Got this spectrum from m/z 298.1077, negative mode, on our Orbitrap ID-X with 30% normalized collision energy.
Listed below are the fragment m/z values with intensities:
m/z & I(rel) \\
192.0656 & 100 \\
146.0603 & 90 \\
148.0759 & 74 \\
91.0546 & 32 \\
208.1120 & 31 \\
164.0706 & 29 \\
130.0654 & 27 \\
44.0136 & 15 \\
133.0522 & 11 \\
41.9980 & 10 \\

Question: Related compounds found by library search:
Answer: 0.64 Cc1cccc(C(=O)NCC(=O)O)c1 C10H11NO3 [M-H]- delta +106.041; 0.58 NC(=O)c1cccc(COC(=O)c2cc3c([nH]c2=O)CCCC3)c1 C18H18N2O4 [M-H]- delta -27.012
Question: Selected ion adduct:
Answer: [M+HCOO]-
Question: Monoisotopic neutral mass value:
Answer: 253.1103
Question: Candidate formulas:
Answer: C6H13F2N7O2 (-1.5 ppm), C11H15F4NO (+2.1 ppm), C9H12FN7O (+3.0 ppm), C16H15NO2 (-3.1 ppm), C8H17ClFN5O (-4.2 ppm); 9 CHNOPSFCl formulas within 5 ppm
Question: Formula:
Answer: C16H15NO2
Question: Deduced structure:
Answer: c1cccc(C2NCC(=O)OC2c2ccccc2)c1
Question: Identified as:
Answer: (5R,6S)-5,6-diphenyl-2-morpholinone
